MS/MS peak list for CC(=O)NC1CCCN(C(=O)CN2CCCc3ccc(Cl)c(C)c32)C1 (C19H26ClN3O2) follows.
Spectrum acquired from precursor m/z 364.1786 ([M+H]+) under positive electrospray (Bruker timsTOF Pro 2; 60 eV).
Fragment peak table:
strong (>30%): 131.0735 [C9H9N+] 144.0815 [C10H10N+] 158.0973 [C11H12N+] 159.1048 [C11H13N+] 178.0424 [C10H9ClN+] 194.0739 [C11H13ClN+]
medium (5-30%): 130.0657 [C9H8N+] 139.0317 [C8H8Cl+] 146.0966 [C10H12N+] 165.0348 166.0422 [C9H9ClN+] 179.0499 180.0579 [C10H11ClN+] 181.0654
